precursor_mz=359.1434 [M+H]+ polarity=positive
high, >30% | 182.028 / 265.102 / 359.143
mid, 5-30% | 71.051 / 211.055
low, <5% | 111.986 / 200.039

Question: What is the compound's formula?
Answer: C19H22N2O3S
Question: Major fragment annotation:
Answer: 265.102 C13H17N2O2S+; 182.028 C8H8NO2S+; 71.051 C4H7O+
Question: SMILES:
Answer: O=C(c1csc(C2CCCO2)n1)N1CCC(Oc2ccccc2)CC1
Question: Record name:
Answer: 1-[2-(oxolan-2-yl)-1,3-thiazole-4-carbonyl]-4-phenoxypiperidine
Question: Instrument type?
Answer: Bruker timsTOF Pro 2
Question: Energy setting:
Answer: stepped 20/40/60 eV
Question: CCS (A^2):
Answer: 190.0
